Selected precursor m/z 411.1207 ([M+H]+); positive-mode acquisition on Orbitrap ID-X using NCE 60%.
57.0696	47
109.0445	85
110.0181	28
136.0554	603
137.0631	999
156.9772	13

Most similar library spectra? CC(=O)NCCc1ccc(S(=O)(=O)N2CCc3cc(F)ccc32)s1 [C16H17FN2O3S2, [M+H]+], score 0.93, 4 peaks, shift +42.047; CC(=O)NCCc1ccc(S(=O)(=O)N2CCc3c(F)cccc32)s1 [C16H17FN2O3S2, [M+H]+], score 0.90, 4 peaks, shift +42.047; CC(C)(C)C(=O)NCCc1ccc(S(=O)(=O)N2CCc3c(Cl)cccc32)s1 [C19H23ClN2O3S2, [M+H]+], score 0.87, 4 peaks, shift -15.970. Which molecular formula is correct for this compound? C19H23FN2O3S2. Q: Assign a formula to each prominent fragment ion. 136.0554 C8H7FN+; 109.0445 C7H6F+; 57.0696 C4H9+. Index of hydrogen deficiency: 9. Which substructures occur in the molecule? amide; aniline nitrogen; sulfonamide; benzene ring; thiophene; aryl fluoride. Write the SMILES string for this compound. CC(C)(C)C(=O)NCCc1ccc(S(=O)(=O)N2CCc3cc(F)ccc32)s1.
